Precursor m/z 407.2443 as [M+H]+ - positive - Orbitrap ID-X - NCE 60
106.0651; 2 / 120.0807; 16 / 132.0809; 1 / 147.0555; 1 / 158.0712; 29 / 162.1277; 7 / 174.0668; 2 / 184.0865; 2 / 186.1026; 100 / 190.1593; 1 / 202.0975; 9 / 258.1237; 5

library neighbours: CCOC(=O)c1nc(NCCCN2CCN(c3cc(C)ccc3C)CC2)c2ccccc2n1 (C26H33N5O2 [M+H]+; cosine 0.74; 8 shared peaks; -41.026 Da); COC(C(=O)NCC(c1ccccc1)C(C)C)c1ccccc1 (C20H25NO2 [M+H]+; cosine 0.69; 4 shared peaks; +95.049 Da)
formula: C24H30N4O2
fragments: 202.0975 C11H12N3O+; 186.1026 C11H12N3+; 162.1277 C11H16N+; 158.0712 C9H8N3+; 120.0807 C8H10N+
groups: ester, aniline nitrogen, benzene ring, pyrimidine
smiles: CCCCN(CCCNc1nc(C(=O)OCC)nc2ccccc12)c1ccccc1
